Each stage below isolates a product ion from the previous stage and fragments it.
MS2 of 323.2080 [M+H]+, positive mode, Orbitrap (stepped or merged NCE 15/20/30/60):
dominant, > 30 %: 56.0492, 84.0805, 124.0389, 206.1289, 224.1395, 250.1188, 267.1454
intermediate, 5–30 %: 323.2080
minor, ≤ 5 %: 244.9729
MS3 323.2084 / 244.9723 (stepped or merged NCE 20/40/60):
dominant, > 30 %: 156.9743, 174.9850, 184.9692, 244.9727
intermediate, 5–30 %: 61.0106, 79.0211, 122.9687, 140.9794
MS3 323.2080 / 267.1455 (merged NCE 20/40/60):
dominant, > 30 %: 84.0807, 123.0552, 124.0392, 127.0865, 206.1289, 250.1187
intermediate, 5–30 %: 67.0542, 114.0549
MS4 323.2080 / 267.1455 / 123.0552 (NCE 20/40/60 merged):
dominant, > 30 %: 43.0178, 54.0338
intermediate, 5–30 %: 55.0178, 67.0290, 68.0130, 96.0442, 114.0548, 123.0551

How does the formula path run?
C16H27N4O3+, minus C4H8 gives C12H19N4O3+, minus C6H12N2O2 gives C6H7N2O+
FORMULA	C16H26N4O3
SMILES	Cc1cc(CC(=O)NC2CCN(C(=O)NC(C)(C)C)CC2)no1
